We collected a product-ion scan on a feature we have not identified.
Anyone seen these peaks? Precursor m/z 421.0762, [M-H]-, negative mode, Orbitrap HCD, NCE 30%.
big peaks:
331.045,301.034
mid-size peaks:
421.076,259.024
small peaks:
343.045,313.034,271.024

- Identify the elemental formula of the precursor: C19H17O11-
- Top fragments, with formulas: 343.045 C17H11O8-; 331.045 C16H11O8-; 313.034 C16H9O7-; 301.034 C15H9O7-; 259.024 C13H7O6-
- Provide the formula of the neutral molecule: C19H18O11
- Degree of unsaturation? 11
- What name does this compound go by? Isomangiferin
- Structure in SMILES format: O=c1c2cc(O)c(O)cc2oc2c(C3OC(CO)C(O)C(O)C3O)c(O)cc(O)c12
